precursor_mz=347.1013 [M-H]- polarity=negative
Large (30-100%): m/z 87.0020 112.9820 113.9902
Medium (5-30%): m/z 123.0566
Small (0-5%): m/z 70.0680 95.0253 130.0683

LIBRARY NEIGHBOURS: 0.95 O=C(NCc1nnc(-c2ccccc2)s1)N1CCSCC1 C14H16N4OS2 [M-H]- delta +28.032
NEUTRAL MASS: 348.1079
FORMULA: C16H20N4OS2
FRAGMENTS: 113.9902 C3H2N2OS-, 87.0020 C2H3N2S-, 70.0680 C4H8N-
GROUPS: urea, thioether, benzene ring
SMILES: CC1SCCN(C(=O)NCc2nnc(-c3ccccc3)s2)C1C
INSTRUMENT: Bruker timsTOF Pro 2
COLLISION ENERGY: 60 eV
CCS: 187.2
